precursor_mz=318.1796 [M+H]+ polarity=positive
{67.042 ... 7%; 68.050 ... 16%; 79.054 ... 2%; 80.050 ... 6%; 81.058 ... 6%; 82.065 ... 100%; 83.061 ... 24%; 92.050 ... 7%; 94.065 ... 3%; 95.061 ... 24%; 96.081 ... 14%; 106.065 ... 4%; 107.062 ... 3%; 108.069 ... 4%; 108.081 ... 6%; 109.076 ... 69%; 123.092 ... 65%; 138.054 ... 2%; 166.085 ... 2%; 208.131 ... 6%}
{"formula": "C15H22F3N3O", "smiles": "Cn1cc(C(C)(C)C(=O)N2CCCC(CC(F)(F)F)C2)cn1", "instrument": "Bruker timsTOF Pro 2", "collision_energy": "60 eV", "ccs": "172.4"}
